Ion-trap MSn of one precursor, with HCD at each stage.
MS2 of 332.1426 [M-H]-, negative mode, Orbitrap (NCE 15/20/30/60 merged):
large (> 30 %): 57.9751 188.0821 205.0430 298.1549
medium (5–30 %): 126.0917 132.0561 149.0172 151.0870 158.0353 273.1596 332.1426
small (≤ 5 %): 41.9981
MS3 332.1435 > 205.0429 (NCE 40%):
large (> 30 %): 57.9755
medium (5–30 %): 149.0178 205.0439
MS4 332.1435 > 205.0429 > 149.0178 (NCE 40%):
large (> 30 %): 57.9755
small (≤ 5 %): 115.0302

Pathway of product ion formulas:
C17H22N3O2S- -(C7H13NO)-> C10H9N2OS- -(C3H4O)-> C7H5N2S-
1. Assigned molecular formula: C17H23N3O2S
2. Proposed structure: CCC(=O)Nc1cccc(NC(=S)NC(=O)C2CCCCC2)c1
3. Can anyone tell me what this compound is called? N-{[3-(propanoylamino)phenyl]carbamothioyl}cyclohexanecarboxamide
